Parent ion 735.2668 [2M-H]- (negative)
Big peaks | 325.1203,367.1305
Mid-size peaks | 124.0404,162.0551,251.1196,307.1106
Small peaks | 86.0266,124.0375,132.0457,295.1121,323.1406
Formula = C20H20N2O5
Precursor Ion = C40H39N4O10-
Smiles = CC(=O)OCCc1cccc(NC(=O)c2cccc(N3CCOC3=O)c2)c1
Instrument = Bruker timsTOF Pro 2
Collision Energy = 60 eV
Ccs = 263.9
